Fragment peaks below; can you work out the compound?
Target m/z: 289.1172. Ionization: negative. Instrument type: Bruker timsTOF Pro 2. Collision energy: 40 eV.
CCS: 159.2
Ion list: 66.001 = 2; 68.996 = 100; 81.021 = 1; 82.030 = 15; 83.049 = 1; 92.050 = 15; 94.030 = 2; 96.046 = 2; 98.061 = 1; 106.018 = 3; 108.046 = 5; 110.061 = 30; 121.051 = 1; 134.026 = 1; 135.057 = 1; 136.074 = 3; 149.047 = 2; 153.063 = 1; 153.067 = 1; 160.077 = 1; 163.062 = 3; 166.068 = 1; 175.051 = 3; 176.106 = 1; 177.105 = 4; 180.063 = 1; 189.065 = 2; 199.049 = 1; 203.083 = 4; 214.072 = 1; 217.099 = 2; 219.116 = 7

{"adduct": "[M-H]-", "precursor_ion": "C13H16F3N2O2-", "fragments": "110.061 C6H8NO-; 108.046 C6H6NO-; 92.050 C6H6N-; 82.030 C4H4NO-; 68.996 CF3-", "formula": "C13H17F3N2O2", "smiles": "FC(F)(F)C(C)(NC(=O)c1c(CC)noc1C)C1CC1"}
